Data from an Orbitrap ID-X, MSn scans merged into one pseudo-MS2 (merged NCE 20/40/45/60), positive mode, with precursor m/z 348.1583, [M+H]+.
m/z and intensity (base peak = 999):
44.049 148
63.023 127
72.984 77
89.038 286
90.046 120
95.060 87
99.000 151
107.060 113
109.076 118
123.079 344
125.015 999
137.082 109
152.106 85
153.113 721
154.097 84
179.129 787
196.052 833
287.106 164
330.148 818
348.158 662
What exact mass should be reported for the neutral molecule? 347.1513
Molecular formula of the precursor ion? C17H23ClN5O+
Peak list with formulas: 330.148 C17H21ClN5+; 196.052 C10H11ClNO+; 125.015 C7H6Cl+
m/z 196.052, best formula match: C10H11ClNO+
What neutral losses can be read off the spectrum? H2O (water) to 330.148
Class-specific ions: 125.015 = chlorobenzyl
Top-ranked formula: C17H22ClN5O
Note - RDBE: 9
Groups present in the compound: amide; benzene ring; pyrimidine; aryl chloride
SMILES: c1(Cl)ccc(CC(=O)NCCNc2nc(C)cc(N(C)C)n2)cc1
